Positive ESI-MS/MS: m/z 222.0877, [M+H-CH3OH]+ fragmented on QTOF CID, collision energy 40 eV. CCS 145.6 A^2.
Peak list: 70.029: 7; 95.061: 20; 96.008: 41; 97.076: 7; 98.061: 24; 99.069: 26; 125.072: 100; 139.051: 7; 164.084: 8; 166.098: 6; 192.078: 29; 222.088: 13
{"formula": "C11H15N3O4", "smiles": "COCCN1CCN(C(=O)c2ccon2)CC1=O"}
